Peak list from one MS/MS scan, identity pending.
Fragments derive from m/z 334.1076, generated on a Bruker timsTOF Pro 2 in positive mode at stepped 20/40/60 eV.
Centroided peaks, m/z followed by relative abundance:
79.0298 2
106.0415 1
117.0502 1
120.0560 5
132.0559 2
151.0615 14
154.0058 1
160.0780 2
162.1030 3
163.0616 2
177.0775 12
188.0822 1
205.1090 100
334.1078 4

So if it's [M+H]+, the molecule itself is 334.1076 - 1.0073 = 333.1003 Da.
Only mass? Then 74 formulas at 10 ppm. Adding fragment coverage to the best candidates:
C13H15N7O2S -1.4 ppm, 100%
C10H13F2N7O4 +1.8 ppm, 100%
C15H16ClN5O2 +3.2 ppm, 99%
C13H12FN7O3 +5.3 ppm, 100%
Both C15H16ClN5O2 and C13H15N7O2S annotate the same product ions, yet the formula is C15H16ClN5O2 (+3.2 ppm, RDBE 10).
Diagnostic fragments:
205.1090 C10H13N4O+, loss of C5H4ClNO
177.0775 C8H9N4O+, loss of C7H8ClNO
162.1030 C9H12N3+, loss of C6H5ClN2O2
151.0615 C6H7N4O+, loss of C9H10ClNO
120.0560 C6H6N3+, loss of C9H11ClN2O2
Fragment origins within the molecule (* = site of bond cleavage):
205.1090 *C1CCCN(c2ccc(C(N)=O)nn2)C1
162.1030 *c1ccc(N2CCCC(*)C2)nn1
Here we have 6-{3-[(5-chloropyridin-2-yl)oxy]piperidin-1-yl}pyridazine-3-carboxamide, C15H16ClN5O2, whose SMILES is NC(=O)c1ccc(N2CCCC(Oc3ccc(Cl)cn3)C2)nn1.
